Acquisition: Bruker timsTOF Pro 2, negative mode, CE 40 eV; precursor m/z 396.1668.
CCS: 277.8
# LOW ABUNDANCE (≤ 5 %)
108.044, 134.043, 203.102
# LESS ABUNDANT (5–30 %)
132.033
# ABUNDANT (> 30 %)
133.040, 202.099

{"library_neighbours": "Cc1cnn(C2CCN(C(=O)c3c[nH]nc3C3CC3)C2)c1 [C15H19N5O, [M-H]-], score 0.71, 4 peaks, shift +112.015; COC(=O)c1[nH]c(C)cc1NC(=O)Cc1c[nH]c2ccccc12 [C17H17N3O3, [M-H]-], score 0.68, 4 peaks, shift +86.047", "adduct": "[M+HCOO]-", "neutral_mass": "351.1695", "formula": "C19H21N5O2", "precursor_ion": "C20H22N5O4-", "fragments": "202.099 C11H12N3O-, 133.040 C7H5N2O-", "groups": "urea, benzene ring, pyridine, piperazine", "smiles": "Cc1cncc(CNC(=O)N2CCN(c3nc4ccccc4o3)CC2)c1"}
